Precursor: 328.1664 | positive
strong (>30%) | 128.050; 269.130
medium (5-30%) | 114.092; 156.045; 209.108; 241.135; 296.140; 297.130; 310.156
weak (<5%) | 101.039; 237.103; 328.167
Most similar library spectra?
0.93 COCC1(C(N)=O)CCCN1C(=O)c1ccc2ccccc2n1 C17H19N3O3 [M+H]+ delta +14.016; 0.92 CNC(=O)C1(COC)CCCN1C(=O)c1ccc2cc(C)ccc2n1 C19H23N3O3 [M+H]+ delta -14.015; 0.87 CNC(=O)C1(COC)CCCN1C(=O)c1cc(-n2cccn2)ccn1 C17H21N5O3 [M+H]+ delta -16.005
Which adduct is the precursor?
[M+H]+
Formula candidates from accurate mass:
C15H22FN3O4 (-1.0 ppm), C18H21N3O3 (+2.5 ppm), C15H25ClF3NO (+4.4 ppm); 36 CHNOPSFCl formulas within 10 ppm
Chemical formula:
C18H21N3O3
What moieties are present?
amide; methoxy; benzene ring; pyridine; pyrrolidine
Structure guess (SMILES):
CNC(=O)C1(COC)CCCN1C(=O)c1ccc2ccccc2n1
MS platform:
Bruker timsTOF Pro 2
Which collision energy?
20/40/60 eV combined
CCS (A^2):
173.4
